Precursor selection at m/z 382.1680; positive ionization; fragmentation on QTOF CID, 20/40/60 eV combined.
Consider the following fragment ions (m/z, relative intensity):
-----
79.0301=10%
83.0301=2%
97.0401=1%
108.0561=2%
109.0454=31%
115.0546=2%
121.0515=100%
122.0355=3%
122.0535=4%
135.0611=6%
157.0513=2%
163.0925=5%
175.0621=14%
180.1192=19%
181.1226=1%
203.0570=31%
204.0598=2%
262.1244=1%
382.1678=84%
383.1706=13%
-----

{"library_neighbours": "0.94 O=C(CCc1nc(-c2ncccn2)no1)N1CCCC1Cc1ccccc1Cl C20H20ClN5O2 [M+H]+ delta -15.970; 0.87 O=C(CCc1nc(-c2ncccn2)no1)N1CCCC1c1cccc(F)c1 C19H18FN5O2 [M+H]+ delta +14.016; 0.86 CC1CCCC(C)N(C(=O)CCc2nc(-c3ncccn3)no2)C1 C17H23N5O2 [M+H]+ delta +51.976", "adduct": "[M+H]+", "neutral_mass": "381.1601", "candidate_formulas": "C13H25F5N3O2P (+0.7 ppm), C20H20FN5O2 (+1.6 ppm), C12H24FN7O4S (+3.3 ppm); 81 CHNOPSFCl formulas within 10 ppm", "formula": "C20H20FN5O2", "fragments": "203.0570 C9H7N4O2+; 180.1192 C11H15FN+; 109.0454 C7H6F+", "rdbe": "13", "smiles": "O=C(CCc1nc(-c2ncccn2)no1)N1CCCC1Cc1ccc(F)cc1"}
